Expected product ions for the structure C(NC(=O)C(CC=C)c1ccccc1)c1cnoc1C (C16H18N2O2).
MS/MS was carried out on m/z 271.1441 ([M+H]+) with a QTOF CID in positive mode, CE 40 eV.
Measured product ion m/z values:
Major (over 30%) | 91.0547 [C7H7+]	131.0862 [C10H11+]	173.0597
Moderate (5 to 30%) | 106.0655 [C7H8N+]	130.0420 [C9H6O+]	116.0622 [C9H8+]	96.0440 [C5H6NO+]	115.0544 [C9H7+]	134.0616 [C8H8NO+]	102.0480 [C8H6+]	132.0943 [C10H12+]
Minor (up to 5%) | 143.0737 [C10H9N+]
